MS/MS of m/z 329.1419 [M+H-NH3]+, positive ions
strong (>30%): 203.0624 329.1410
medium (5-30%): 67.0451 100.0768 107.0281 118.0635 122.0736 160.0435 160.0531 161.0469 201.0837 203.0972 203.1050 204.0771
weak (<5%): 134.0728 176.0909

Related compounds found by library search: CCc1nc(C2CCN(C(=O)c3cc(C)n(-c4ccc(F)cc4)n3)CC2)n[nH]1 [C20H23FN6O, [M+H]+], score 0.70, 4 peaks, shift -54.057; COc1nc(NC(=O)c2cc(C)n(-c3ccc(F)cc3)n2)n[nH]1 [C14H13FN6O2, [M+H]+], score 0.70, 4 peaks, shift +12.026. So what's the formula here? C17H20FN5O2. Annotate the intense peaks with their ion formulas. 203.0624 C11H8FN2O+, 160.0435 C9H5FN2+, 100.0768 C5H10NO+. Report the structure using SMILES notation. Cc1cc(C(=O)N2CCCN(C(N)=O)CC2)nn1-c1cccc(F)c1. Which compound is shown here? 4-[1-(3-fluorophenyl)-5-methyl-1H-pyrazole-3-carbonyl]-1,4-diazepane-1-carboxamide. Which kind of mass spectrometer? Bruker timsTOF Pro 2. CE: 20/40/60 eV combined. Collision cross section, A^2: 170.3.
